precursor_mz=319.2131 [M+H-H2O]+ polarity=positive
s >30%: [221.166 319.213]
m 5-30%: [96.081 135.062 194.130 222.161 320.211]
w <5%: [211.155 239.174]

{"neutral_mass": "336.2161", "candidate_formulas": "C17H28N4O3 (+0.7 ppm), C10H28N10OS (-1.3 ppm), C11H29N8O2P (+3.8 ppm), C15H33N2O4P (-4.2 ppm), C16H33ClN2O3 (-4.7 ppm); 18 CHNOPSFCl formulas within 10 ppm", "formula": "C17H28N4O3", "name": "N-{1-[(5-ethyl-1,2,4-oxadiazol-3-yl)methyl]piperidin-3-yl}-2-(1-hydroxycyclopentyl)acetamide", "smiles": "C(C(=O)NC1CCCN(Cc2noc(CC)n2)C1)C1(O)CCCC1", "instrument": "Bruker timsTOF Pro 2", "collision_energy": "20 eV", "ccs": "180.1"}
